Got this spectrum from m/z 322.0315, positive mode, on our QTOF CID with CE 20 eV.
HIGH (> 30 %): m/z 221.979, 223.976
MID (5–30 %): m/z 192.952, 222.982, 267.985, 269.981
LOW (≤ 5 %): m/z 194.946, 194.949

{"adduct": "[M+H]+", "formula": "C12H13ClFNO4S", "smiles": "O=C(O)CN(CC1CC1)S(=O)(=O)c1ccc(F)cc1Cl"}
